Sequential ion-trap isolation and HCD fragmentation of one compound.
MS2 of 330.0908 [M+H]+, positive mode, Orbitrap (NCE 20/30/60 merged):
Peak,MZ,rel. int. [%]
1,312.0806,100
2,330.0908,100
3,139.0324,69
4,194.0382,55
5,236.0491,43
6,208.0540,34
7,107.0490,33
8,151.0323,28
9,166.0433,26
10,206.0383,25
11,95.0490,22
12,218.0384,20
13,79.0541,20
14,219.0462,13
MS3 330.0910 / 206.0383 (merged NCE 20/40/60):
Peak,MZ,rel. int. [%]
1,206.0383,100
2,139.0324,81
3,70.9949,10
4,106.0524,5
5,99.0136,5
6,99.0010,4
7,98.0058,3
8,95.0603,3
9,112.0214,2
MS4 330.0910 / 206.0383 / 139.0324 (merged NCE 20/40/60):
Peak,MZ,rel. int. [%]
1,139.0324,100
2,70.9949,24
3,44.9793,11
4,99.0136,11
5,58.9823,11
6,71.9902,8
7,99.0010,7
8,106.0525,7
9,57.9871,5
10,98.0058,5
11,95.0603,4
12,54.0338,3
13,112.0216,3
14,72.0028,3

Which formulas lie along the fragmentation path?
C16H16N3O3S+, minus C7H8O2 gives C9H8N3OS+, minus C3HNO gives C6H7N2S+
1. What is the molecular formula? C16H15N3O3S
2. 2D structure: Cc1nc2scc(C)n2c(=O)c1NC(=O)COc1ccccc1
